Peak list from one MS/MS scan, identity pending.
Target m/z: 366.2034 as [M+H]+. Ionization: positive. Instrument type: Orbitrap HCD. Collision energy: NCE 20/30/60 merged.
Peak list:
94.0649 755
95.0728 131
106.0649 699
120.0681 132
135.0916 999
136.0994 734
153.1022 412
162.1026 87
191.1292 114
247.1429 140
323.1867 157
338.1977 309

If [M+H]+ is correct, the neutral compound is 366.2034 - 1.0073 = 365.1961 Da.
At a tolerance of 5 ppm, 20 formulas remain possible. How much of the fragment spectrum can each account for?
C19H31N3S2 +0.5 ppm, 86%
C19H23N7O -0.8 ppm, 100%
C18H27N3O5 +2.9 ppm, 85%
C16H24FN7O2 -3.9 ppm, 100%
Tie-break: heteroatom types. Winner C19H23N7O (-0.8 ppm, RDBE 12); runner-up C16H24FN7O2 needs more element kinds.
Fragments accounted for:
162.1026 C9H12N3+, loss of C10H12N4O
136.0994 C8H12N2+, loss of C11H12N5O
135.0916 C8H11N2+, loss of C11H13N5O
120.0681 C7H8N2+, loss of C12H16N5O
106.0649 C7H8N+, loss of C12H16N6O
94.0649 C6H8N+, loss of C13H16N6O
Fragment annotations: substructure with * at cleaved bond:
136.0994 *Cc1cccc(N(C)C)n1
135.0916 *Cc1cccc(N(C)C)n1
120.0681 *c1cccc(N(C)C)n1
94.0649 *Cc1cccc(*)n1
Correct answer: Cc1nnnn1C(Cc1ccccc1)C(=O)NCc1cccc(N(C)C)n1 with formula C19H23N7O
